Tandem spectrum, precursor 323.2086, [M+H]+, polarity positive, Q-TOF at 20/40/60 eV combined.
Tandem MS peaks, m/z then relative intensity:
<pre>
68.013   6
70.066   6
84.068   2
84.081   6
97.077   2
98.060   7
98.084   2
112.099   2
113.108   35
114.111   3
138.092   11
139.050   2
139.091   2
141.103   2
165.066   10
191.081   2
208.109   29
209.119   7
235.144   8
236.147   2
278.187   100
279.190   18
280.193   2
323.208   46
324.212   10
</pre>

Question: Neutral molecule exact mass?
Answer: 322.2005
Question: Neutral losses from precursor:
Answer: CH3NO (formamide (or NH3 + CO)) to 278.187
Question: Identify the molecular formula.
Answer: C16H26N4O3
Question: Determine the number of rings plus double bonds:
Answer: 6
Question: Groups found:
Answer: amide, tertiary amine, piperazine
Question: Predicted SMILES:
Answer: CCC(CC)c1cc(C(=O)N2CCN(C(C)C(N)=O)CC2)on1
Question: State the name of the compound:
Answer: 2-{4-[3-(pentan-3-yl)-1,2-oxazole-5-carbonyl]piperazin-1-yl}propanamide
